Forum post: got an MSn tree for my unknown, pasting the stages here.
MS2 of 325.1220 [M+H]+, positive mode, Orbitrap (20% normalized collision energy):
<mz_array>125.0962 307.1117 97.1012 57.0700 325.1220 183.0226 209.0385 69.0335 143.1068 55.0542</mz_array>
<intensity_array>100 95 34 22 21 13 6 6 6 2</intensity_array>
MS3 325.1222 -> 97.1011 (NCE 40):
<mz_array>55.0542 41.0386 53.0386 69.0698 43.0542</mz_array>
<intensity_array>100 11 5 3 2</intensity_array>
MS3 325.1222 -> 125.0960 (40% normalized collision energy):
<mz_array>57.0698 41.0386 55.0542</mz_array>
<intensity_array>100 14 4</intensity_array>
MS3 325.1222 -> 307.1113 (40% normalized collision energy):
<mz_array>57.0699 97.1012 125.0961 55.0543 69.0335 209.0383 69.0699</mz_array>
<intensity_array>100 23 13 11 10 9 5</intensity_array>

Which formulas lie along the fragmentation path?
C15H21N2O4S+ -(C8H8N2O4S)-> C7H13+
C15H21N2O4S+ -(C7H8N2O3S)-> C8H13O+
C15H21N2O4S+ -(H2O)-> C15H19N2O3S+
Q: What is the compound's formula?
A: C15H20N2O4S
Q: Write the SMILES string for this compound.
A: CC(C)(C)CC(CC(=O)O)NS(=O)(=O)c1ccccc1C#N
